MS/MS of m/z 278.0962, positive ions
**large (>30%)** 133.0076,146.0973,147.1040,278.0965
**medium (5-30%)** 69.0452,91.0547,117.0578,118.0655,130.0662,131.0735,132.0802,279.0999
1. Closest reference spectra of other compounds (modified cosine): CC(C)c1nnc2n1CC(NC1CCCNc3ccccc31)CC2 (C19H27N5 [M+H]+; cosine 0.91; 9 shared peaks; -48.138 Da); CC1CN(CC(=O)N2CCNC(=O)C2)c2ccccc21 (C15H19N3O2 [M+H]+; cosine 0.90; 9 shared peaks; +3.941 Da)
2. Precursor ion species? [M+H]+
3. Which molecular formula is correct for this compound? C13H15N3O2S
4. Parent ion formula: C13H16N3O2S+
5. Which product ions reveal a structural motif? 91.0547 = benzyl/tropylium
6. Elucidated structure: CC1Cc2ccccc2N(S(=O)(=O)c2cn[nH]c2)C1
7. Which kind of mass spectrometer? Bruker timsTOF Pro 2
8. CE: 20/40/60 eV combined
9. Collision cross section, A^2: 165.7
